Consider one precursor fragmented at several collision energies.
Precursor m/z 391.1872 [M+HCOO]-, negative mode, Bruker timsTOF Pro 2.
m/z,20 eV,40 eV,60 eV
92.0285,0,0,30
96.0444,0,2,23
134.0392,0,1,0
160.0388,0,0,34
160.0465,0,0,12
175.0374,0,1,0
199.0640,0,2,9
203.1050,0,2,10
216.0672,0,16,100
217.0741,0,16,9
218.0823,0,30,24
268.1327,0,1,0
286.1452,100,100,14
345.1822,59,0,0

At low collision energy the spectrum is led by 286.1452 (C17H20NO3-); at high energy, 216.0672 (C12H10NO3-) takes over.
Annotate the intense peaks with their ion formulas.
345.1822 C19H25N2O4-, 286.1452 C17H20NO3-, 218.0823 C12H12NO3-, 216.0672 C12H10NO3-, 160.0388 C9H6NO2-, 96.0444 C5H6NO-, 92.0285 C6H4O-
Best-fit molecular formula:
C19H26N2O4
Propose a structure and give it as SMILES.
NC(=O)CC1(O)CCCN(C(=O)c2cccc(OC3CCCC3)c2)C1
Exam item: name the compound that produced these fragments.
2-{1-[3-(cyclopentyloxy)benzoyl]-3-hydroxypiperidin-3-yl}acetamide
